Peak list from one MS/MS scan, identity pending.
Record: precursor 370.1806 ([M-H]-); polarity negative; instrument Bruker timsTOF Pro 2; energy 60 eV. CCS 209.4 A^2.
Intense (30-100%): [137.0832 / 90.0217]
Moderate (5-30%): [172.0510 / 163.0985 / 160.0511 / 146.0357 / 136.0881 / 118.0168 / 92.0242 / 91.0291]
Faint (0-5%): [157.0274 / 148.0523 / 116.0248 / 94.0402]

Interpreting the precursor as [M-H]- gives M = 370.1806 + 1.0073, i.e. 371.1879 Da.
Accurate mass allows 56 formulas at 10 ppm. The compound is C18H22FN7O (+2.4 ppm, 11 rings plus double bonds).
The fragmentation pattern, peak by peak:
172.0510 C9H6N3O-, loss of C9H15FN4
160.0511 C8H6N3O-, loss of C10H15FN4
146.0357 C7H4N3O-, loss of C11H17FN4
137.0832 C6H9N4-, loss of C12H12FN3O
91.0291 C5H3N2-, loss of C13H18FN5O
Conclusion: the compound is CN(CC1CC(F)CN1c1ccnc(N(C)C)n1)C(=O)c1c[nH]c(C#N)c1, formula C18H22FN7O.
